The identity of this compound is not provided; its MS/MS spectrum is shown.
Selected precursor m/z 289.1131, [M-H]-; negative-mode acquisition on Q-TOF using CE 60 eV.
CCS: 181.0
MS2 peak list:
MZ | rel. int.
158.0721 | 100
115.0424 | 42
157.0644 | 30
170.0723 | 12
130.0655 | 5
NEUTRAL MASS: 290.1201
PRECURSOR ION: C14H17N4OS-
FRAGMENTS: 170.0723 C10H8N3-, 158.0721 C9H8N3-
FORMULA: C14H18N4OS
RDBE: 8
GROUPS: amide, thioether, benzene ring
NAME: 2-(methylsulfanyl)-N-[2-(3-phenyl-1H-1,2,4-triazol-5-yl)ethyl]propanamide
SMILES: CSC(C)C(=O)NCCc1nc(-c2ccccc2)n[nH]1
